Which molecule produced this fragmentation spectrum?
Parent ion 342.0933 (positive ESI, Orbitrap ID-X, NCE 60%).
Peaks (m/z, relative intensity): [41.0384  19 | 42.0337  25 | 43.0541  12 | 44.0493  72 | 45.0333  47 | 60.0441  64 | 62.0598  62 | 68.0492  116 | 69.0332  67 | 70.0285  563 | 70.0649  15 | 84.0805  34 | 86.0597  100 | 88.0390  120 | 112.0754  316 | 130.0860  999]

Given [M+H]+, one obtains M = 342.0933 - 1.0073 = 341.0860 Da.
Neutral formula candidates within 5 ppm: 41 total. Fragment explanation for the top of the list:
C9H11F4N7O3 +0.2 ppm, 100%
C13H15N3O8 +0.3 ppm, 100%
C14H19N3O3S2 -2.2 ppm, 100%
C14H11N7O4 -3.6 ppm, 100%
The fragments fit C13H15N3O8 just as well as C14H19N3O3S2, but the true formula is C14H19N3O3S2 (-2.2 ppm, RDBE 7).
Product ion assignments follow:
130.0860 C6H12NO2+, loss of C8H8N2OS2
112.0754 C6H10NO+, loss of C8H10N2O2S2
88.0390 C3H6NO2+, loss of C11H14N2OS2
86.0597 C4H8NO+, loss of C10H12N2O2S2
70.0285 C3H4NO+, loss of C11H16N2O2S2
69.0332 C4H5O+, loss of C10H15N3O2S2
68.0492 C4H6N+, loss of C10H14N2O3S2
60.0441 C2H6NO+, loss of C12H14N2O2S2
44.0493 C2H6N+, loss of C12H14N2O3S2
Each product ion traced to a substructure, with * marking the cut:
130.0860 *CCCC(=O)NCCO
112.0754 *CCCC(=O)NCC*
88.0390 *C(=O)NCCO
69.0332 *CCCC(*)=O
The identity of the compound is Cc1sc2nc(SCCCC(=O)NCCO)[nH]c(=O)c2c1C, formula C14H19N3O3S2.
